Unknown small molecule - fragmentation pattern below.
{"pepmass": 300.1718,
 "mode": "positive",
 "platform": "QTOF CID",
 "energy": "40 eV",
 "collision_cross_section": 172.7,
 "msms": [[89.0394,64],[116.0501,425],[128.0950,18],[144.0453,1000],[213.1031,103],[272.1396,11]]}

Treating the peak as [M+H]+ leaves a neutral of 300.1718 - 1.0073 = 299.1645 Da.
Even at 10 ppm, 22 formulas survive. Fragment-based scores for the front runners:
C17H21N3O2 +3.8 ppm, 100%
C12H22ClN7 +6.7 ppm, 74%
C12H19F2N7 -8.3 ppm, 93%
Only C17H21N3O2 explains m/z 272.1396, assigning it to C15H18N3O2+; C12H19F2N7 does not.
Fragment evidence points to C17H21N3O2; deviation +3.8 ppm, 9 rings plus double bonds.
Top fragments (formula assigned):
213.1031 C13H13N2O+, loss of morpholine (C4H9NO)
144.0453 C9H6NO+, loss of C8H16N2O
116.0501 C8H6N+, loss of C9H16N2O2
89.0394 C7H5+, loss of C10H17N3O2
Pieces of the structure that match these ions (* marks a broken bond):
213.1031 *C1CCN(C(=O)c2ccc(C#N)cc2C)C1
144.0453 *C(=O)c1ccc(C#N)cc1C
116.0501 *c1ccc(C#N)cc1C
89.0394 *c1ccc(*)c(C)c1
So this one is 3-methyl-4-[3-(morpholin-4-yl)pyrrolidine-1-carbonyl]benzonitrile, C17H21N3O2, with SMILES Cc1cc(C#N)ccc1C(=O)N1CCC(N2CCOCC2)C1.
